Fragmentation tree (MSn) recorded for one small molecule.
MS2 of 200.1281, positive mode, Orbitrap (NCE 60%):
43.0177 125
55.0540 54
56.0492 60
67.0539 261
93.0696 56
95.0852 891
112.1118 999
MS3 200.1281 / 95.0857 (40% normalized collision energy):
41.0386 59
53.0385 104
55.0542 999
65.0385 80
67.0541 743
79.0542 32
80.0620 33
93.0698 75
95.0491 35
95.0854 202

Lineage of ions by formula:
C10H18NO3+, minus C3H7NO3 gives C7H11+
Adduct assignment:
[M+H]+
Molecular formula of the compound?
C10H17NO3
Translate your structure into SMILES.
CC(=O)NC1(C(=O)O)CCC(C)CC1
Annotated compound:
1-acetamido-4-methylcyclohexane-1-carboxylic acid
